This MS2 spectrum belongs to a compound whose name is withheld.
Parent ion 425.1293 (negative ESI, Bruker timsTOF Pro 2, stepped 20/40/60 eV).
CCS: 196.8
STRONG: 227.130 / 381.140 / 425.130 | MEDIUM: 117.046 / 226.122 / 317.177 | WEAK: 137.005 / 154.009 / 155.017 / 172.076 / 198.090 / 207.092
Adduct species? [M-H]-. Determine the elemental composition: C21H22N4O4S. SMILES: Cc1ccc(C(=O)O)cc1S(=O)(=O)Nc1cccc(-c2nnc3n2CCCCC3)c1.
